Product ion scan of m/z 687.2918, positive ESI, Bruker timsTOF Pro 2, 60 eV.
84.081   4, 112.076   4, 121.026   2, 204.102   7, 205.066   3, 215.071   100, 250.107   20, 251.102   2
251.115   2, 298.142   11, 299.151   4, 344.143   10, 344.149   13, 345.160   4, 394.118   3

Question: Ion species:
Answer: [2M+H]+
Question: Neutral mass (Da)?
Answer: 343.1420
Question: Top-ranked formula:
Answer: C19H21NO5
Question: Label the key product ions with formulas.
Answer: 344.149 C19H22NO5+, 250.107 C13H16NO4+, 215.071 C13H11O3+
Question: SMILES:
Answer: Cc1oc(C(=O)N2CCC(C)(C(=O)O)C2)cc1COc1ccccc1
